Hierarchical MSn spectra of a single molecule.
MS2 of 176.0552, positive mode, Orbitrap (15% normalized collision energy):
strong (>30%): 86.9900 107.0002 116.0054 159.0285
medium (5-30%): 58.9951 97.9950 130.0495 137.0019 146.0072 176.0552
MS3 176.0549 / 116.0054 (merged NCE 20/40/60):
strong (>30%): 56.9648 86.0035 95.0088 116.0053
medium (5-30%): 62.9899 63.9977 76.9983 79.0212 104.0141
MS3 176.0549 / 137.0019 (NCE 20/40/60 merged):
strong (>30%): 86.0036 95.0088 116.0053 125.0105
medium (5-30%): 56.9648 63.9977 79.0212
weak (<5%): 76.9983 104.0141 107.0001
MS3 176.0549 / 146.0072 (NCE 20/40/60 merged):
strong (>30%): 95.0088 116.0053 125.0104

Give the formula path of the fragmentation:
C5H11BNO3S+, minus C2H6 gives C3H5BNO3S+
Adduct	[M+H-H2O]+
Formula	C5H12BNO4S
Smiles	OB(O)CCSCC(N)C(=O)O
Name	S-(2-boronoethyl)-L-cysteine
